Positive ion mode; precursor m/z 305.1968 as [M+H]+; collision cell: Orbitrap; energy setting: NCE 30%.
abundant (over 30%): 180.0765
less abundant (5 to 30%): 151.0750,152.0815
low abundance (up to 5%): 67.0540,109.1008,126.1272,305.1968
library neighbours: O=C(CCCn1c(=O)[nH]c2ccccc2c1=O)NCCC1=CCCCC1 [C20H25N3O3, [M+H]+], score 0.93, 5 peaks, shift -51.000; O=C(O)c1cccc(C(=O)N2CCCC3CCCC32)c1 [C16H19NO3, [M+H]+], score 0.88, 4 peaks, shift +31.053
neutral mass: 304.1899
formula: C16H24N4O2
fragments: 180.0765 C8H10N3O2+, 152.0815 C7H10N3O+, 126.1272 C8H16N+, 109.1008 C8H13+
smiles: CCc1cc(=O)n(CC(=O)NCCC2=CCCCC2)c(N)n1
